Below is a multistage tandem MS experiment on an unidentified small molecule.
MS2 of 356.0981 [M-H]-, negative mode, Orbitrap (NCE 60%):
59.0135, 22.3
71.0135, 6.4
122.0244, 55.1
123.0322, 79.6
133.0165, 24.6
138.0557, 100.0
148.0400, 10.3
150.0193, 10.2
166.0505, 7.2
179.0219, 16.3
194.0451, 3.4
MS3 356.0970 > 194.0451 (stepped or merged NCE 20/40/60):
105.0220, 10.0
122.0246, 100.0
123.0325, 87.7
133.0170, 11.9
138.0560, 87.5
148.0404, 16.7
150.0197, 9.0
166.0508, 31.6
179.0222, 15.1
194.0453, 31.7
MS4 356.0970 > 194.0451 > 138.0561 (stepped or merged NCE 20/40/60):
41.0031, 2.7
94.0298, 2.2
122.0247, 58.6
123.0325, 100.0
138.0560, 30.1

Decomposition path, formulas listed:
C15H18NO9- -(C6H10O5)-> C9H8NO4- -(C2O2)-> C7H8NO2-
FORMULA: C15H19NO9
CLASS: Organic oxygen compounds > Organooxygen compounds > Carbohydrates and carbohydrate conjugates
SMILES: COc1ccc2c(c1)OC(OC1OC(CO)C(O)C(O)C1O)C(=O)N2
NAME: (2S,3R,4S,5S,6R)-2-[[(2R)-3-hydroxy-7-methoxy-2H-1,4-benzoxazin-2-yl]oxy]-6-(hydroxymethyl)oxane-3,4,5-triol
